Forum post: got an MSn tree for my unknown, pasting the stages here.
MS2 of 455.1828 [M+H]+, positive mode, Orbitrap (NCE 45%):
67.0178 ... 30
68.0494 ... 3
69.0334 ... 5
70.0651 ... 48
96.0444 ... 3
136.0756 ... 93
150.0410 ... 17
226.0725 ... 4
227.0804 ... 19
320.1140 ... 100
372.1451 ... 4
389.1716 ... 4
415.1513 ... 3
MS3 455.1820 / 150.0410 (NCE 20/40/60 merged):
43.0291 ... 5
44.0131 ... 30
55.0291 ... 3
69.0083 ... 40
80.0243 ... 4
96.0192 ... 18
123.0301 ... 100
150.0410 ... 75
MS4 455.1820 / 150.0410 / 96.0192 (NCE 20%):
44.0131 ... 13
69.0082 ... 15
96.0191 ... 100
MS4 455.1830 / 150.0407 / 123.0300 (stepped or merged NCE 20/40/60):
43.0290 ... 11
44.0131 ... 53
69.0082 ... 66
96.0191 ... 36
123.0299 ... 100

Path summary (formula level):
C25H23N6O3+, minus C20H19NO2 gives C5H4N5O+, minus C2H2N2 gives C3H2N3O+
C25H23N6O3+, minus C20H19NO2 gives C5H4N5O+, minus CHN gives C4H3N4O+
Formula: C25H22N6O3
Name: Tirabrutinib
Smiles: CC#CC(=O)N1CCC(n2c(=O)n(-c3ccc(Oc4ccccc4)cc3)c3c(N)ncnc32)C1
